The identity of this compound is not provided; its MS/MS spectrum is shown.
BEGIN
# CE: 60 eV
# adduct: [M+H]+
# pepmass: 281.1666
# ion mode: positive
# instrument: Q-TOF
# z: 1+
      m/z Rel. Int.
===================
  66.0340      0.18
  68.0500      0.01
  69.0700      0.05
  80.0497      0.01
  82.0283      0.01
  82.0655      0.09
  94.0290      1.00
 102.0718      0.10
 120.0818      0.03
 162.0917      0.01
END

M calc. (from [M+H]+): 281.1666 - 1.0073 = 280.1593 Da
Candidates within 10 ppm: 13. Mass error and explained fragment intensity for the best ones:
C15H21FN2O2 +2.2 ppm, 100%
C10H22ClFN6 +5.3 ppm, 84%
C15H24N2OS -5.7 ppm, 94%
C18H20N2O +6.3 ppm, 94%
m/z 102.0718 cannot arise from C18H20N2O, but from C15H21FN2O2 it is readily C5H9FN+.
Since C15H21FN2O2 explains more fragment intensity than any rival, it was chosen (+2.2 ppm, RDBE 6).
MS2 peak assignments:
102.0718 C5H9FN+, loss of C10H13NO2
94.0290 C5H4NO+, loss of C10H18FNO
82.0655 C5H8N+, loss of C10H14FNO2
69.0700 C5H9+, loss of C10H13FN2O2
66.0340 C4H4N+, loss of C11H18FNO2
Candidate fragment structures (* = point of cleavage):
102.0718 *CC1CC(F)CN1*
94.0290 *C(=O)c1cccn1*
69.0700 *C1CCCC1
66.0340 *c1cccn1*
Conclusion: [(2S,4S)-1-(1-cyclopentyl-1H-pyrrole-2-carbonyl)-4-fluoropyrrolidin-2-yl]methanol, C15H21FN2O2, O=C(c1cccn1C1CCCC1)N1CC(F)CC1CO.
